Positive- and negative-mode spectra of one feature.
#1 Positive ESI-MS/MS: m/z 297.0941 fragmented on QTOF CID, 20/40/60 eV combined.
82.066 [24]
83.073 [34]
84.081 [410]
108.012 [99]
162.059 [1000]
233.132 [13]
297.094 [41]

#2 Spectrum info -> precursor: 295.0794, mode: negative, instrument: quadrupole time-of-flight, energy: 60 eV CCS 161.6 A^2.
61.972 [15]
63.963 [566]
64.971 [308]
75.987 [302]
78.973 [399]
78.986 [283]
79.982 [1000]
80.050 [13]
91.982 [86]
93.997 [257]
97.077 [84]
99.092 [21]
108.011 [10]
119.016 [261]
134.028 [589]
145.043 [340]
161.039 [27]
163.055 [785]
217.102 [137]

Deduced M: 296.0868 from 297.0941 as [M+H]+; 296.0867 from 295.0794 as [M-H]-.
Formula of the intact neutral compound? C10H20N2O4S2. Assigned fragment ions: from the [M-H]- precursor, 163.055 C5H11N2O2S-; 134.028 C4H8NO2S-; 79.982 H2NO2S-; 78.973 HNO2S-; 63.963 O2S-. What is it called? N-(1-methanesulfonylpiperidin-3-yl)-1-methylcyclopropane-1-sulfonamide. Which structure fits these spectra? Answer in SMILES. CC1(S(=O)(=O)NC2CCCN(S(C)(=O)=O)C2)CC1.
